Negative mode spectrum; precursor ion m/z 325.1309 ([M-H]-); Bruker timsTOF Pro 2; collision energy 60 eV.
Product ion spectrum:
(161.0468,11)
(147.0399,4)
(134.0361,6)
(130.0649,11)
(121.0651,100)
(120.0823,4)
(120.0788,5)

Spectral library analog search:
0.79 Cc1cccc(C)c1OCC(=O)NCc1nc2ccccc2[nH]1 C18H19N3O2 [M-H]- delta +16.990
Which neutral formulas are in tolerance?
C17H18N4O3 (+0.9 ppm), C13H24ClFN2O4 (-8.2 ppm), C12H24F2N4S2 (-8.8 ppm); 47 CHNOPSFCl formulas within 10 ppm
Molecular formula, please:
C17H18N4O3
Composition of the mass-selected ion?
C17H17N4O3-
Which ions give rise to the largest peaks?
161.0468 C7H5N4O-; 134.0361 C6H4N3O-; 130.0649 C9H8N-; 121.0651 C8H9O-; 120.0823 C8H10N-
What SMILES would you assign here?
Cc1cccc(C)c1OCC(=O)NCc1nc(-c2ccco2)n[nH]1
